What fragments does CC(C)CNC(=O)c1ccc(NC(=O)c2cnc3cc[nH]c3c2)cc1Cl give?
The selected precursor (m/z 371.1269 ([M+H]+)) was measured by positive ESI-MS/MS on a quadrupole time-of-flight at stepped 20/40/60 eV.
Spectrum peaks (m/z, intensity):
m=117.0453;h=33|m=126.0111;h=5|m=145.0401;h=67|
m=154.0059;h=100|m=298.0383;h=81|m=371.1274;h=47
